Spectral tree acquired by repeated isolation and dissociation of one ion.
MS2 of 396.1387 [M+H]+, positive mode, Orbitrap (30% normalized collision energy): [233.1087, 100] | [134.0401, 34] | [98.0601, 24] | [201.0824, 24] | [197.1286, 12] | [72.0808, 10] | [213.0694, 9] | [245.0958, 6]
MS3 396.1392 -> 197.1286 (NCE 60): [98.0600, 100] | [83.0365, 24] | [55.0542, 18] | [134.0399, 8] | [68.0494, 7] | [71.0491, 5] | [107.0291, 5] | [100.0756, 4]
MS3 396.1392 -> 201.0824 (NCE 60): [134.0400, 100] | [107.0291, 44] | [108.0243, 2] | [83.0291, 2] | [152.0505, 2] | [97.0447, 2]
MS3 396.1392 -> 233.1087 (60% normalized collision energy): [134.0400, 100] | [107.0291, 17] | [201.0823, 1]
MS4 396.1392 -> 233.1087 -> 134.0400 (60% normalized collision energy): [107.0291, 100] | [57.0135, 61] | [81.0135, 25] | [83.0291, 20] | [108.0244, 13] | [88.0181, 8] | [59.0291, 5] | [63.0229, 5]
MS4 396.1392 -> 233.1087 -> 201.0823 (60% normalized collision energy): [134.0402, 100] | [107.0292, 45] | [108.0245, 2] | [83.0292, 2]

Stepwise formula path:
C18H23FN3O4S+ -(C8H6FNO2S)-> C10H17N2O2+
Formula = C18H22FN3O4S
Smiles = C1C(OC)CC(C(=O)N2CCCC2)N1S(=O)(=O)Cc1cc(C#N)ccc1F
Name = 4-fluoro-3-({[(2S,4S)-4-methoxy-2-(pyrrolidine-1-carbonyl)pyrrolidin-1-yl]sulfonyl}methyl)benzonitrile
